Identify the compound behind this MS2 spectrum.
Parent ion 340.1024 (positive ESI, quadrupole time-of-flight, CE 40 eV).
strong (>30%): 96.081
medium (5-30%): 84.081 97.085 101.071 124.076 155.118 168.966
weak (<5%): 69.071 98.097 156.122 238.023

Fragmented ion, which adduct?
[M+H]+
Assignment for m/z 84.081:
C5H10N+
Elemental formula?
C15H22BrN3O
What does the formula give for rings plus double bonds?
6
Structure, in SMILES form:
CNC(=O)CN1CCC(NCc2ccccc2Br)CC1
